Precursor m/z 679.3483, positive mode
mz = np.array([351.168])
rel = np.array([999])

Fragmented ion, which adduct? [2M+Na]+. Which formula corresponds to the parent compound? C19H24N2O3. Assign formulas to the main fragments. 351.168 C19H24N2NaO3+. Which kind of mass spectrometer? Bruker timsTOF Pro 2. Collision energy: 60 eV. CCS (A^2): 265.6.
